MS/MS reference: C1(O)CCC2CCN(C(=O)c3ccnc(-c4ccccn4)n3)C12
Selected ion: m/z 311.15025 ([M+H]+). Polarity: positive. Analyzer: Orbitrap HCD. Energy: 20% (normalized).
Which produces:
**Intense, > 30 %** 311.15062 [C17H19N4O2+]
**Moderate, 5–30 %** 93.06978 [C7H9+] 201.07722 [C10H9N4O+] 265.14516 [C16H17N4+] 293.14013 [C17H17N4O+]
**Faint, ≤ 5 %** 198.02178 213.07730 [C11H9N4O+]
